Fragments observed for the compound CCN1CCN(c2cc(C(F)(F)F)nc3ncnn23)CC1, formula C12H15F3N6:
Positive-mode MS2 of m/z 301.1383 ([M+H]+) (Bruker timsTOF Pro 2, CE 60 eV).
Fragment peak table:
S [>30%] | 90.015; 120.006; 142.022; 162.028; 183.048; 189.040 [C6H4F3N4+]; 202.047; 203.055; 230.065 [C8H7F3N5+]
M [5-30%] | 92.025; 95.036; 133.052; 149.033; 184.045 [C6H4F2N5+]; 204.050 [C6H5F3N5+]; 216.050 [C7H5F3N5+]
Ion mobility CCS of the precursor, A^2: 166.0
